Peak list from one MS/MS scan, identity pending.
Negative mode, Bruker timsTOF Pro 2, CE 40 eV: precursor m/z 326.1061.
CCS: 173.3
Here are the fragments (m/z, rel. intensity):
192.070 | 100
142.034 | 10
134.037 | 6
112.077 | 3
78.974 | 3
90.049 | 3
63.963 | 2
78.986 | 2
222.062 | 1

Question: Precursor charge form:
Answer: [M-H]-
Question: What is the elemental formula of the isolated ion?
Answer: C15H20NO5S-
Question: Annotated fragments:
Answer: 192.070 C7H14NO3S-; 142.034 C6H8NOS-; 134.037 C8H6O2-; 112.077 C6H10NO-
Question: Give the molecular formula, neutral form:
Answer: C15H21NO5S
Question: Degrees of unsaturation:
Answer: 6
Question: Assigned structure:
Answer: COC1CCCCC1NS(=O)(=O)Cc1cccc(C(=O)O)c1
